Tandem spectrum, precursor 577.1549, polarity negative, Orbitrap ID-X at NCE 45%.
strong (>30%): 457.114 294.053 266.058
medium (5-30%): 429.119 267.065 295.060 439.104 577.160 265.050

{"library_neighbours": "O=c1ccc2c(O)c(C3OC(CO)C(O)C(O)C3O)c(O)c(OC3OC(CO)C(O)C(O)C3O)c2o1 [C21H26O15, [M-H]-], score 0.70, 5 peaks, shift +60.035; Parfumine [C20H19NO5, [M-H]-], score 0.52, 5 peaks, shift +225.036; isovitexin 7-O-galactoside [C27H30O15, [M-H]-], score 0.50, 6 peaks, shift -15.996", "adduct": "[M-H]-", "neutral_mass": "578.1636", "formula": "C27H30O14", "precursor_ion": "C27H29O14-", "groups": "phenol; alcohol; glycoside; benzene ring", "smiles": "OC1C(c2c(O)ccc3c(=O)c(-c4ccc(OC5OC(CO)C(O)C(O)C5O)cc4)coc23)OC(CO)C(O)C1O"}
